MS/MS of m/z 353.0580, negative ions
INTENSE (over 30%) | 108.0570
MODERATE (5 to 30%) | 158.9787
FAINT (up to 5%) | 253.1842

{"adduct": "[M-H]-", "neutral_mass": "354.0650", "candidate_formulas": "C15H16Cl2N4O2 (+0.7 ppm), C20H15ClO4 (-1.7 ppm), C7H12F5N6O3P (+6.8 ppm); 141 CHNOPSFCl formulas within 10 ppm", "formula": "C15H16Cl2N4O2", "fragments": "158.9787 C7H5Cl2-, 108.0570 C5H6N3-", "smiles": "O=C(Cc1c(Cl)cccc1Cl)NCC1CCC(c2ncn[nH]2)O1", "instrument": "Bruker timsTOF Pro 2", "collision_energy": "60 eV", "ccs": "186.7"}
